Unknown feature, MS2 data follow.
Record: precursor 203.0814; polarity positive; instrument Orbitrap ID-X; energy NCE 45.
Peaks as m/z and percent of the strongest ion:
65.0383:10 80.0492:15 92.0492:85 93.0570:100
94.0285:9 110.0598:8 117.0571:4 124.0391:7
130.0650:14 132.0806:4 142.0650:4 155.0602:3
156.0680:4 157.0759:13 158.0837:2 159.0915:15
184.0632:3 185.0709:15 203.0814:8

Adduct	[M+H]+
Formula	C11H10N2O2
Rdbe	8
Groups	carboxylic acid, pyridine
Smiles	O=C(O)c1cccn1Cc1cccnc1
